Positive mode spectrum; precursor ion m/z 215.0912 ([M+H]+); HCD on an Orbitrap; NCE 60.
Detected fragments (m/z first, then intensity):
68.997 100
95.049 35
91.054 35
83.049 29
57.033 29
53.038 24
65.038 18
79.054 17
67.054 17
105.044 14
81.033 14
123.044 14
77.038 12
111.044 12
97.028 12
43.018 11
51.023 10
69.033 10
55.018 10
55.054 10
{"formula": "C10H14O5", "smiles": "CCC(O)c1oc(=O)cc(OC)c1CO", "name": "(-)-annularin C", "main_genus": "Annulusmagnus"}
